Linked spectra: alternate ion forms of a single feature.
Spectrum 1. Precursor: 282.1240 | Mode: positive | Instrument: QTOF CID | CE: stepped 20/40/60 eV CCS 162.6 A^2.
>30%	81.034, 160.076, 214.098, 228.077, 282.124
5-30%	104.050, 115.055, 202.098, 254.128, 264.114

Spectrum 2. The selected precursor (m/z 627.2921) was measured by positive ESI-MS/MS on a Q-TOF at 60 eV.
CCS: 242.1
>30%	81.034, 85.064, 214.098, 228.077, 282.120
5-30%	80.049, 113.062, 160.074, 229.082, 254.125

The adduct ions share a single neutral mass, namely 313.1429 from 282.1240 as [M+H-CH3OH]+; 313.1424 from 627.2921 as [2M+H]+.
{"formula": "C17H19N3O3", "fragments": "from the [M+H-CH3OH]+ precursor, 264.114 C16H14N3O+; 254.128 C15H16N3O+; 228.077 C12H10N3O2+; 214.098 C12H12N3O+; 160.076 C10H10NO+", "smiles": "O(C)C(c1nc(-c2cccc(N3CCCC3=O)c2)no1)C1CC1", "name": "1-(3-{5-[cyclopropyl(methoxy)methyl]-1,2,4-oxadiazol-3-yl}phenyl)pyrrolidin-2-one"}
